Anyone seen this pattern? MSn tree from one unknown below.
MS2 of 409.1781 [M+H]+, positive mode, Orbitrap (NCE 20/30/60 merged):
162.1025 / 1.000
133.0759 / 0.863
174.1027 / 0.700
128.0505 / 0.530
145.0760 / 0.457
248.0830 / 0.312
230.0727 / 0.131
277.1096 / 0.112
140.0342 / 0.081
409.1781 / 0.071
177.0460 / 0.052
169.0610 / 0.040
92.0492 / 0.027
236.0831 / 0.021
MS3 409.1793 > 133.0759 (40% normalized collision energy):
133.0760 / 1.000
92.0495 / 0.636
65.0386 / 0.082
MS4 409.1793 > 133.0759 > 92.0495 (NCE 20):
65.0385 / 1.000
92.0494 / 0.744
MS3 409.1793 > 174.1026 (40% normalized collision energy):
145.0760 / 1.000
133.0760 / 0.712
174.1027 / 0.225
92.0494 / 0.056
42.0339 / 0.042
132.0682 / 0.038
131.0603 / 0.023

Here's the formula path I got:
C21H22FN6O2+ -(C13H13FN4O2)-> C8H9N2+ -(C2H3N)-> C6H6N+
C21H22FN6O2+ -(C11H10FN3O2)-> C10H12N3+
Formula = C21H21FN6O2
Smiles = O=C(NCc1ncccc1F)c1coc(CCNCCc2nc3ccccc3[nH]2)n1
